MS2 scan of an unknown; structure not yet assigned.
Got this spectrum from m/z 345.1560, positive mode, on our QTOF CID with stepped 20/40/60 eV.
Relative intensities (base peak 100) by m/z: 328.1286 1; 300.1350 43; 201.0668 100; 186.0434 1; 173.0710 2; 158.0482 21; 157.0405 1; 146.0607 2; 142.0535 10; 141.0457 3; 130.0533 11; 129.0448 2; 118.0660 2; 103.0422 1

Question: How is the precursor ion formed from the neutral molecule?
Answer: [M+H]+
Question: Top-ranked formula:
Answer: C17H20N4O4
Question: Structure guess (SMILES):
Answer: COc1ccc(-n2ccc(C(=O)N3CC(OC)CC3C(N)=O)n2)cc1
